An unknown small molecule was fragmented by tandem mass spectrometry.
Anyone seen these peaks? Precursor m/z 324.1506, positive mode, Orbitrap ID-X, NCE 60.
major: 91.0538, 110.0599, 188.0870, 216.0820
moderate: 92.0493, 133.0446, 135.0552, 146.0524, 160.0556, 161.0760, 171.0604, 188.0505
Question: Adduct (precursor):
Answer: [M+H]+
Question: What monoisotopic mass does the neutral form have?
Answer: 323.1434
Question: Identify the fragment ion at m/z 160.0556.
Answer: C10H7FN+
Question: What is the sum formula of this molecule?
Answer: C19H18FN3O
Question: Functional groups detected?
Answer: amide, benzene ring, pyridine, aryl fluoride
Question: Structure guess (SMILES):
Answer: CCn1cc(-c2ccc(F)cc2)cc1C(=O)NCc1ccccn1
Question: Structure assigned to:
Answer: 1-ETHYL-4-(4-FLUOROPHENYL)-N-[(PYRIDIN-2-YL)METHYL]-1H-PYRROLE-2-CARBOXAMIDE
